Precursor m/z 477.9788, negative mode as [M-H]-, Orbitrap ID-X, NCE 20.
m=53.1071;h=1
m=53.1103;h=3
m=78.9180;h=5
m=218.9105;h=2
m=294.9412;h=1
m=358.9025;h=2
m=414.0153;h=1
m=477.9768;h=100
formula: C20H18BrNO4S2
groups: sulfone, aniline nitrogen, sulfonamide, benzene ring, aryl bromide
smiles: Cc1ccc(NS(=O)(=O)c2cccc(S(=O)(=O)c3ccc(Br)cc3)c2)c(C)c1
